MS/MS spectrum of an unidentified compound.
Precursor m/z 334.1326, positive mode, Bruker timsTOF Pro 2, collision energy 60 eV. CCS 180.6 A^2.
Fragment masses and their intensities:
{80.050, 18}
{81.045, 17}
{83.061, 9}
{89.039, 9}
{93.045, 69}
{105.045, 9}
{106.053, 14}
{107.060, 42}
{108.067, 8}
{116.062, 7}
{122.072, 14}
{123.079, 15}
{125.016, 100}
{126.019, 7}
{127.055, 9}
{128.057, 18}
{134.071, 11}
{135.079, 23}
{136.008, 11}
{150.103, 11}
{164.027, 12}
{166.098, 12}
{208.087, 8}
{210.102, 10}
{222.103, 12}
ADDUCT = [M+H]+
PRECURSOR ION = C17H21ClN3O2+
DIAGNOSTIC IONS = 125.016 = chlorobenzyl
FORMULA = C17H20ClN3O2
GROUPS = alcohol, methoxy, aniline nitrogen, benzene ring, pyrrolidine, pyrimidine, aryl chloride
SMILES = C1(O)CCN(c2cc(C)nc(COC)n2)C1c1ccc(Cl)cc1
